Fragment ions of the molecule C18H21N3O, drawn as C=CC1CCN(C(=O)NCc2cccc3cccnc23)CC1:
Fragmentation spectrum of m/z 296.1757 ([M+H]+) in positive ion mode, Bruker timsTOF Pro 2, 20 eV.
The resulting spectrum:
x=112.1131 y=11.4 "C7H14N+"
x=142.0658 y=26.3 "C10H8N+"
x=185.0719 y=100.0 "C11H9N2O+"
x=296.1774 y=5.3 "C18H22N3O+"
